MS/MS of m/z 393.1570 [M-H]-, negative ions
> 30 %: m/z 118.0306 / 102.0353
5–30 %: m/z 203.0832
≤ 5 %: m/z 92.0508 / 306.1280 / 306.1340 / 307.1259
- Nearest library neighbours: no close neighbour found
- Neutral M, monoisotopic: 394.1641
- Write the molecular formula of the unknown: C21H22N4O4
- Precursor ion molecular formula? C21H21N4O4-
- What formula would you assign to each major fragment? 203.0832 C11H11N2O2-; 118.0306 C7H4NO-; 102.0353 C7H4N-
- The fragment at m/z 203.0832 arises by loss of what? C10H10N2O2
- Structure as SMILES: CCCNC(=O)c1ccc(NC(=O)c2cccc(-c3nnc(COC)o3)c2)cc1
- Instrument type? Bruker timsTOF Pro 2
- Energy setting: 60 eV
- Collision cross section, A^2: 212.3
